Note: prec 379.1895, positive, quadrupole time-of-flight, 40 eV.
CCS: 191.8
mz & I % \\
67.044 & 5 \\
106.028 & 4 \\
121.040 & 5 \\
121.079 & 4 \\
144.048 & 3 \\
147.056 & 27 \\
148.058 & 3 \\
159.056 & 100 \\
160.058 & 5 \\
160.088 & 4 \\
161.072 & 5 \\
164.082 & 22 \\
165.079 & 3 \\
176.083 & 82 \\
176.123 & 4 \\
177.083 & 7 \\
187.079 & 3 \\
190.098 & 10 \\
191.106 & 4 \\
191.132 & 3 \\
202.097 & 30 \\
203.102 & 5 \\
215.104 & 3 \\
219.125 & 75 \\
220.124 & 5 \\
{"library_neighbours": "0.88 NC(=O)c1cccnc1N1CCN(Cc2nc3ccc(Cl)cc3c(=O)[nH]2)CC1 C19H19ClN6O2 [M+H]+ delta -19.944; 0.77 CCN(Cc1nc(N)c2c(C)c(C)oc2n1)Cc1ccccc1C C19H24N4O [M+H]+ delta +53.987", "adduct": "[M+H]+", "candidate_formulas": "C20H22N6O2 (+4.8 ppm), C15H23ClN10 (+7.0 ppm), C10H28F2N8OS2 (+7.1 ppm), C18H32FO3PS (+7.5 ppm), C17H28F2N2O3S (+8.9 ppm); 75 CHNOPSFCl formulas within 10 ppm", "formula": "C20H22N6O2", "fragments": "191.132 C10H15N4+, 160.088 C9H10N3+, 147.056 C8H7N2O+, 67.044 C4H5N+", "smiles": "Cn1c(CN2CCN(c3ncccc3C(N)=O)CC2)nc2ccccc2c1=O", "name": "2-{4-[(3-methyl-4-oxo-3,4-dihydroquinazolin-2-yl)methyl]piperazin-1-yl}pyridine-3-carboxamide"}
